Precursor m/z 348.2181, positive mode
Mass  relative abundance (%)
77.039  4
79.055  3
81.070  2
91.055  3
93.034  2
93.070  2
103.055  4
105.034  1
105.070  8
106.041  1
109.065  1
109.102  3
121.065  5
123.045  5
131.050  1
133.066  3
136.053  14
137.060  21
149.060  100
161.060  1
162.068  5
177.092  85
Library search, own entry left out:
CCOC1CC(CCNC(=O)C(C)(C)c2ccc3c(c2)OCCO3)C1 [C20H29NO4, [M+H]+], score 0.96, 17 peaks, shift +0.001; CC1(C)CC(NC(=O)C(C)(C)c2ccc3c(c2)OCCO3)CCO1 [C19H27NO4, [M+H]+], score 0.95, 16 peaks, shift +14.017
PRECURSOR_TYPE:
[M+H]+
Molecular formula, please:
C20H29NO4
Annotated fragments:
177.092 C11H13O2+; 149.060 C9H9O2+; 137.060 C8H9O2+
Anything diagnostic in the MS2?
77.039 = phenyl
Degrees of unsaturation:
7
Please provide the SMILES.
CC1(C)CC(NC(=O)C(C)(C)c2ccc3c(c2)OCCO3)C(C)(C)O1
Name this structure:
2-(2,3-dihydro-1,4-benzodioxin-6-yl)-2-methyl-N-(2,2,5,5-tetramethyloxolan-3-yl)propanamide
MS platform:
Bruker timsTOF Pro 2
Collision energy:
60 eV
CCS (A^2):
185.2
